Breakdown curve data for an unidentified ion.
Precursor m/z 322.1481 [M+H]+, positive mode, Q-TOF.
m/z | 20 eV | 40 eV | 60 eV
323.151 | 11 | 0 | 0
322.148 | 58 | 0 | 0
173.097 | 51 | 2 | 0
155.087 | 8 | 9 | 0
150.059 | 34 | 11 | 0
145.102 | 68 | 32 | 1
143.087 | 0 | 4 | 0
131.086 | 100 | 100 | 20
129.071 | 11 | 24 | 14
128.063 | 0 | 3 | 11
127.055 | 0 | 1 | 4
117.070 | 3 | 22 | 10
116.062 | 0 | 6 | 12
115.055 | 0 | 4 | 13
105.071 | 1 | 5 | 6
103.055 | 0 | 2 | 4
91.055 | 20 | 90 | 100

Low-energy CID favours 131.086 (C10H11+), whereas high-energy CID favours 91.055 (C7H7+).
Q: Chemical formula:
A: C17H23NO3S
Q: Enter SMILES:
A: CC1C(NC(=O)CC2CC2Cc2ccccc2)CCS1(=O)=O
Q: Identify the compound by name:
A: 2-[(1RS,2RS)-2-benzylcyclopropyl]-N-[(2RS&,3RS&)-2-methyl-1,1-dioxo-1lambda6-thiolan-3-yl]acetamide
